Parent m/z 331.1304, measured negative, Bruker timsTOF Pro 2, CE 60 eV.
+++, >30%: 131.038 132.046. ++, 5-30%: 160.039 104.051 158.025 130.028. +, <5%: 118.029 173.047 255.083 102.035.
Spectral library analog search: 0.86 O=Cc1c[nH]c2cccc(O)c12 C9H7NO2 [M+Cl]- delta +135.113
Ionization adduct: [M-H]-
Which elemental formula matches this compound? C17H20N2O5
Connectivity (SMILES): O=C(NCC1(CCO)CCOC1)c1ccc(-c2ccco2)[nH]c1=O
